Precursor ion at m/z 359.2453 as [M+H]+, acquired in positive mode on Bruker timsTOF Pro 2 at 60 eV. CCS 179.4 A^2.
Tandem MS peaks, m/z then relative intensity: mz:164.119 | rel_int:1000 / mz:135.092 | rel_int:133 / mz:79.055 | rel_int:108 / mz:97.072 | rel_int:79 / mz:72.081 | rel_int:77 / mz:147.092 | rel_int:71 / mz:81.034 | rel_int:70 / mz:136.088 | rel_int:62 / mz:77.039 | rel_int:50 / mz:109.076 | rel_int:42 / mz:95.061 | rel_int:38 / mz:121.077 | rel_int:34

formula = C20H30N4O2
smiles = O=C(C1CC2CCC1O2)N1CCCC(c2[nH]ncc2CN2CCCC2)C1
